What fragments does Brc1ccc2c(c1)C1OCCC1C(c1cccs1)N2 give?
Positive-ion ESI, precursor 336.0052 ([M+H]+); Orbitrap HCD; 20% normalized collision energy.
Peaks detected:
137.0414=100 C8H9S+
252.0011=60 C11H11BrNO+
336.0034=28 C15H15BrNOS+
97.0102=15 C5H5S+
257.0862=11 C15H15NOS+
317.9941=9 C15H13BrNS+
239.0757=7 C15H13NS+
183.9752=4 C7H7BrN+
165.0364=4 C9H9OS+
141.0364=3 C7H9OS+
111.0259=2 C6H7S+
